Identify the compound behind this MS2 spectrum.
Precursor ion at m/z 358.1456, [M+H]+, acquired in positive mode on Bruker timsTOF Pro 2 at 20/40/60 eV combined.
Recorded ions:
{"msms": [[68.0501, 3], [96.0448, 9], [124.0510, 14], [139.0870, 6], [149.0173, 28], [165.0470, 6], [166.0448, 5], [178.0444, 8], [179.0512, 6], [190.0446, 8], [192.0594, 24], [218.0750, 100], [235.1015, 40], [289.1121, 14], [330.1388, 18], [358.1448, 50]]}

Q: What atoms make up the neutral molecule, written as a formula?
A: C16H19N7OS
Q: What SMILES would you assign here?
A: Cc1cc2c(N3CCN(C(=O)Cc4cnnn4C)CC3)ncnc2s1
